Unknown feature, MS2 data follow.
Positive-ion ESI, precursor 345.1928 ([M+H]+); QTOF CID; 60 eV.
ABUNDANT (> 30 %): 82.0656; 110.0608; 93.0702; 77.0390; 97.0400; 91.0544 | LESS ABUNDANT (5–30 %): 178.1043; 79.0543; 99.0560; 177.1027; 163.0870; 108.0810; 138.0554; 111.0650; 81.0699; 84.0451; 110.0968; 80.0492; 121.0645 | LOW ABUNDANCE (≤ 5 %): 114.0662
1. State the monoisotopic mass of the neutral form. 344.1848
2. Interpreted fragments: 177.1027 C10H13N2O+, 110.0608 C6H8NO+, 99.0560 C4H7N2O+, 97.0400 C4H5N2O+, 93.0702 C7H9+, 91.0544 C7H7+, 82.0656 C5H8N+, 79.0543 C6H7+
3. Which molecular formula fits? C18H24N4O3
4. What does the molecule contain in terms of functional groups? amide; pyrrolidine
5. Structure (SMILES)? CCc1nnc(C23CCCC2CN(C(=O)c2oc(CC)nc2C)C3)o1
